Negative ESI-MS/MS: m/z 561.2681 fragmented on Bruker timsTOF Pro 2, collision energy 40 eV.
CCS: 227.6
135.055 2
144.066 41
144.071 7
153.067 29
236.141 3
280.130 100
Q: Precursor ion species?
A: [2M-H]-
Q: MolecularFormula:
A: C13H19N3O4
Q: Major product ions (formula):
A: 280.130 C13H18N3O4-, 144.066 C6H10NO3-
Q: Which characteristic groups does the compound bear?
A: carboxylic acid, amide, morpholine, pyrazole
Q: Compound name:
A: 2-{4-[2-(3,5-dimethyl-1H-pyrazol-4-yl)acetyl]morpholin-2-yl}acetic acid
Q: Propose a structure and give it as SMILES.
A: c1(C)[nH]nc(C)c1CC(=O)N1CCOC(CC(=O)O)C1
